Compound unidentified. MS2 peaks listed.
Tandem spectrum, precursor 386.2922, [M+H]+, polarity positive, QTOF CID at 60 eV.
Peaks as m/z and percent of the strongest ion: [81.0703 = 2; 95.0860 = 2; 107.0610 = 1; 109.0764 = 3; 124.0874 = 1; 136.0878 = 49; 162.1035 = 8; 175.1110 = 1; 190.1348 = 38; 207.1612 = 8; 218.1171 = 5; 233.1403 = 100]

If [M+H]+ is correct, the neutral compound is 386.2922 - 1.0073 = 385.2849 Da.
Candidates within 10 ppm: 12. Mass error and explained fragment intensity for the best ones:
C22H35N5O +2.0 ppm, 100%
C20H40N3O2P -2.3 ppm, 76%
C22H40FNOS +9.0 ppm, 95%
The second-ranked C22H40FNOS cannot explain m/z 218.1171, whereas C22H35N5O assigns it as C11H14N4O+.
Looks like C22H35N5O is the answer: fragments fit, +2.0 ppm, RDBE 8.
Interpreting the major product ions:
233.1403 C12H17N4O+, loss of C10H19N
218.1171 C11H14N4O+, loss of C11H22N
207.1612 C11H19N4+, loss of C11H17NO
190.1348 C11H16N3+, loss of C11H20N2O
162.1035 C9H12N3+, loss of C13H24N2O
136.0878 C7H10N3+, loss of C15H26N2O
109.0764 C6H9N2+, loss of C16H27N3O
For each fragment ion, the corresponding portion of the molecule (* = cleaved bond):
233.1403 *C(=O)NC1CCN(c2cc(CC)ncn2)CC1
218.1171 *Cc1cc(N2CCC(NC(*)=O)CC2)ncn1
207.1612 *NC1CCN(c2cc(CC)ncn2)CC1
190.1348 *C1CCN(c2cc(CC)ncn2)CC1
Structure: CCc1cc(N2CCC(NC(=O)NC3CCCCC34CCCC4)CC2)ncn1 (C22H35N5O).
